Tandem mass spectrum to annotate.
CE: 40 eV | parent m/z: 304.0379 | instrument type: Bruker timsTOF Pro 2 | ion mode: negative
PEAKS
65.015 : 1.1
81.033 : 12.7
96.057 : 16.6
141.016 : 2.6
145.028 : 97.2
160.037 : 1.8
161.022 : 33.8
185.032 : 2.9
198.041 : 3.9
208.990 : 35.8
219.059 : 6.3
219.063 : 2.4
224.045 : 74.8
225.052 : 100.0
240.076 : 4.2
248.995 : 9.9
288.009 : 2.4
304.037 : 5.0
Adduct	[M-H]-
Formula	C11H10F3N3O2S
Smiles	Cn1ccc(NS(=O)(=O)c2ccc(C(F)(F)F)cc2)n1
